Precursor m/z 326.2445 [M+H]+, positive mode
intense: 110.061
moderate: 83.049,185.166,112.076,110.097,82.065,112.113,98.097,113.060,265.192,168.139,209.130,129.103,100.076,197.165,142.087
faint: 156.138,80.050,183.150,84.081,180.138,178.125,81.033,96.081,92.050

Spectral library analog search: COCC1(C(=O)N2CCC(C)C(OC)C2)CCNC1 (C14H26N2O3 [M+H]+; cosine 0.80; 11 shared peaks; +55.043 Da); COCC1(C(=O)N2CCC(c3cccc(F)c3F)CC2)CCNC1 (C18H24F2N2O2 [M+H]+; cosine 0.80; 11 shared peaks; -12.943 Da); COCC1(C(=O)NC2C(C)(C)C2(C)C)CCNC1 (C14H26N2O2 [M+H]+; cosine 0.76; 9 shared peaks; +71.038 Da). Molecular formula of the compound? C17H31N3O3. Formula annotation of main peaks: 185.166 C10H21N2O+; 112.076 C6H10NO+; 110.097 C7H12N+; 110.061 C6H8NO+; 83.049 C5H7O+. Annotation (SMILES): C(OC)C1(C(=O)N2CC(CC)C(N3CCOCC3)C2)CCNC1. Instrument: Bruker timsTOF Pro 2. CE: 40 eV. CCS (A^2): 184.0.
